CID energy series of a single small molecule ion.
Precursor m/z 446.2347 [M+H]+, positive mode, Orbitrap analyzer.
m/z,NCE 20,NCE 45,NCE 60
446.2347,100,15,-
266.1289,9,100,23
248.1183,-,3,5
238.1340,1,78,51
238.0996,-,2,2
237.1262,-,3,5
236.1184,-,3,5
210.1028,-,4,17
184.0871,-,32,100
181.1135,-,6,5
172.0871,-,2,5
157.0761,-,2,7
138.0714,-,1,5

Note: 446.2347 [C26H29FN5O+] is the top peak at low CE, replaced by 184.0871 [C11H10N3+] once the energy is high.
formula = C26H28FN5O
smiles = O=C(C1CCN(c2ccc(-c3ccccc3)nn2)CC1)N1CCN(c2ccccc2F)CC1
